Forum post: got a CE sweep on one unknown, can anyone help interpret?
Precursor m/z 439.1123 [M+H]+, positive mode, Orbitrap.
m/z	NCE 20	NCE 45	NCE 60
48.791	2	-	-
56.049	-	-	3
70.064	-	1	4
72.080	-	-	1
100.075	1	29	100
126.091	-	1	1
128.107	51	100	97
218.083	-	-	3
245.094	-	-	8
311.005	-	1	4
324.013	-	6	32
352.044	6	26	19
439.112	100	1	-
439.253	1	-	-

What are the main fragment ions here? 352.044 C18H15BrN3+; 324.013 C16H11BrN3+; 128.107 C7H14NO+. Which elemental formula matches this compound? C22H23BrN4O. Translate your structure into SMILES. Brc1ccc(-c2cn3c4ccccc4nc3n2CCCN2CCOCC2)cc1.
